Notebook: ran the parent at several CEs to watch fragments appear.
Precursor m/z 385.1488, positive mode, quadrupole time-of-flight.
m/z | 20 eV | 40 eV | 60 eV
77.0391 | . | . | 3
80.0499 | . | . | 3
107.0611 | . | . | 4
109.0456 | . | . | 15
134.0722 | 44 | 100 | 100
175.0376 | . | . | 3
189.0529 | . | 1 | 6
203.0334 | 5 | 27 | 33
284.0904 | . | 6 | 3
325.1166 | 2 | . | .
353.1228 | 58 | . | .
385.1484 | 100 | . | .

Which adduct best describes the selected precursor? [M+H]+
Formula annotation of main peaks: 353.1228 C16H16F3N4O2+
Give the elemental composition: C17H19F3N4O3
Deduced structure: COCc1nc2n(n1)CC(NC(=O)c1ccc(OC(F)(F)F)c(C)c1)CC2
